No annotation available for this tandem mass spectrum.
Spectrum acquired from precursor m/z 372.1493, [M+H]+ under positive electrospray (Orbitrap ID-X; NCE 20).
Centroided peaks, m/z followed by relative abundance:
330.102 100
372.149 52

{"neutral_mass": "371.1416", "fragments": "330.102 C15H16N5O2S+", "formula": "C18H21N5O2S", "class": "Benzenoids > Benzene and substituted derivatives > Benzenesulfonyl compounds", "groups": "sulfone, aniline nitrogen, benzene ring, imidazole, pyrimidine", "smiles": "Cc1ncc(-c2ccnc(Nc3ccc(S(C)(=O)=O)cc3)n2)n1C(C)C"}
